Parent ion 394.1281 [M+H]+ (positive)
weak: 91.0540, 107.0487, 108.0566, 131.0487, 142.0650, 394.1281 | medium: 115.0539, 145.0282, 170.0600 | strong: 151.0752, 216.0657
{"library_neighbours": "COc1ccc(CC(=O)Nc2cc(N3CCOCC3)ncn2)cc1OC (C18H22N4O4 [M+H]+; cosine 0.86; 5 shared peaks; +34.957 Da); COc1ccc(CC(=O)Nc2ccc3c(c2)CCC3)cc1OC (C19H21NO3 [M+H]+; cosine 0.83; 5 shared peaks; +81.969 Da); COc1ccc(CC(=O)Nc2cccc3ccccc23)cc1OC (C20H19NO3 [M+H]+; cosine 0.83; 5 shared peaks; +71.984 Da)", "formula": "C22H19NO6", "precursor_ion": "C22H20NO6+", "diagnostic_ions": "107.0487 = hydroxybenzyl; 91.0540 = benzyl/tropylium", "smiles": "COc1ccc(CC(=O)OCc2cc(-c3cc4ccccc4o3)on2)cc1OC", "instrument": "Orbitrap ID-X", "collision_energy": "NCE 15/20/60 merged"}
